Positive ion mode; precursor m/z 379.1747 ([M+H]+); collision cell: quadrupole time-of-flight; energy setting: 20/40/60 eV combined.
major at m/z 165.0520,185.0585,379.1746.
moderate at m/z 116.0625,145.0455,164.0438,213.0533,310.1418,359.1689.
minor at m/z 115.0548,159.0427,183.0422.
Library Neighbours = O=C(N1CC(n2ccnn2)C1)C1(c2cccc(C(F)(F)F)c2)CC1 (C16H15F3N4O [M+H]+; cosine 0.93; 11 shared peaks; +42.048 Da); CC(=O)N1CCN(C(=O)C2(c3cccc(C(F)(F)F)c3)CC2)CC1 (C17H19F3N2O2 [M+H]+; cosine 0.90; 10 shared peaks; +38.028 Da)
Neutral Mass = 378.1667
Candidate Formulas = C19H21F3N4O (+1.8 ppm), C17H18N10O (+2.4 ppm), C17H27FO8 (-4.2 ppm), C17H31Cl2F3O (-7.9 ppm), C9H25ClF2N10S (+8.8 ppm); 87 CHNOPSFCl formulas within 10 ppm
Formula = C19H21F3N4O
Fragments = 359.1689 C19H21F2N4O+, 310.1418 C17H19F3NO+, 213.0533 C11H8F3O+, 185.0585 C10H8F3+, 115.0548 C9H7+
Neutral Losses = FH (hydrogen fluoride) to 359.1689
Smiles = O=C(N1CCCC(Cn2cncn2)C1)C1(c2ccc(C(F)(F)F)cc2)CC1
